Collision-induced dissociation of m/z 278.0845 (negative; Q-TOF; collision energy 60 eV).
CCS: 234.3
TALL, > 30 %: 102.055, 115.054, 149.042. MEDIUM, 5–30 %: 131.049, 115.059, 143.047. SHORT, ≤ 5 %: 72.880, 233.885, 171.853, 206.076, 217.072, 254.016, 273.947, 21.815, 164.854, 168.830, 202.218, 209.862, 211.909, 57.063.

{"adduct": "[M-H]-", "formula": "C14H17NO3S", "smiles": "CN(CCC(=O)O)C(=O)C1SCCc2ccccc21"}
